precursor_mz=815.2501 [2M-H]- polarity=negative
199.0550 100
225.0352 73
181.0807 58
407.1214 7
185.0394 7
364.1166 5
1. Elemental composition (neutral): C18H24N4O3S2
2. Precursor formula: C36H47N8O6S4-
3. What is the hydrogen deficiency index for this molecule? 9
4. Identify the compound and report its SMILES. CCC1CCc2nc(NC(=O)NCc3ccc(S(N)(=O)=O)cc3C)sc2C1
5. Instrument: Bruker timsTOF Pro 2
6. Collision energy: 60 eV
7. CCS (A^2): 276.2
